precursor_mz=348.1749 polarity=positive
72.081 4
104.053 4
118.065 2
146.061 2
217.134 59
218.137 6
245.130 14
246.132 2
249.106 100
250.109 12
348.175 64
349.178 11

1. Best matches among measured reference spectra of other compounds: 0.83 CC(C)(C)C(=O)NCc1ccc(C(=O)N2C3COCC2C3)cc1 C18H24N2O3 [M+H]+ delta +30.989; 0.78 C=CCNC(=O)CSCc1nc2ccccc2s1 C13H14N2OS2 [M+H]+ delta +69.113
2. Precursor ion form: [M+H]+
3. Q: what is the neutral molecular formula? C18H25N3O2S
4. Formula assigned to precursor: C18H26N3O2S+
5. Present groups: amide, aniline nitrogen, thioether, benzene ring
6. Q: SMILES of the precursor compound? CN(C(=O)CNc1ccc(CC(=O)N2CCSCC2)cc1)C1CC1
7. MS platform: Bruker timsTOF Pro 2
8. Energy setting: 20 eV
9. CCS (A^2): 195.7
